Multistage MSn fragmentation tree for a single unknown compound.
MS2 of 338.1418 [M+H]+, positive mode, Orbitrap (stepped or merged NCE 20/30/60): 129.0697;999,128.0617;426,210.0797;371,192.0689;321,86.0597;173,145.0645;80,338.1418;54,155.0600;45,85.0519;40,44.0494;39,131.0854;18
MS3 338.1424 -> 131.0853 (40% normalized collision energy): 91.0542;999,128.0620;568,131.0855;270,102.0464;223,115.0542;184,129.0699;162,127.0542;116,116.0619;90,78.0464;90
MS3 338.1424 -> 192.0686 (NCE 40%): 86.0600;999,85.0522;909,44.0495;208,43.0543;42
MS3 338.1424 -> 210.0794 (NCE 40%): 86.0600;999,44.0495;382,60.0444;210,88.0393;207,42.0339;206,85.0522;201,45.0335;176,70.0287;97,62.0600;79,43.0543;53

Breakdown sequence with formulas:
C17H24NO4S+ -(C7H13NO4S)-> C10H11+
C17H24NO4S+ -(C10H10O)-> C7H14NO3S+
C17H24NO4S+ -(C10H8)-> C7H16NO4S+
formula	C17H23NO4S
smiles	CC(C)S(=O)(=O)CC(=O)N1CCOC2(CCc3ccccc32)C1
